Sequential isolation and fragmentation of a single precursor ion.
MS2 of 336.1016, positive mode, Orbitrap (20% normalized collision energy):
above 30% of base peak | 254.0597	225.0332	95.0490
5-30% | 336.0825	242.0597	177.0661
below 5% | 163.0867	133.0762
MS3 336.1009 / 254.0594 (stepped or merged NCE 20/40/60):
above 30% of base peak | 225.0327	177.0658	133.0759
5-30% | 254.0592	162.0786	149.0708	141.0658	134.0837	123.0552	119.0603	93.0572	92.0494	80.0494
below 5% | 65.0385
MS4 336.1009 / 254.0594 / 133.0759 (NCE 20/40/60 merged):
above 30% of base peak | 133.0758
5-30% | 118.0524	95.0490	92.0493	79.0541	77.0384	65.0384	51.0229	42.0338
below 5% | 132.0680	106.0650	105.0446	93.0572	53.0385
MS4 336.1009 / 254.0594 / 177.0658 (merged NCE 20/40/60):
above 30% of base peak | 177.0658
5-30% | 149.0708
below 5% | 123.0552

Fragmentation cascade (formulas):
C15H18N3O4S+, minus C5H6O gives C10H12N3O3S+, minus C2H3NO3S gives C8H9N2+
Which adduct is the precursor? [M+H]+. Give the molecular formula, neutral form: C15H17N3O4S. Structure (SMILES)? Cc1ccc(CNS(=O)(=O)c2ccc(-c3n[nH]c(C)c3C)o2)o1. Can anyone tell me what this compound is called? 5-(3,4-DIMETHYL-1H-PYRAZOL-5-YL)-N-[(5-METHYLFURAN-2-YL)METHYL]FURAN-2-SULFONAMIDE.
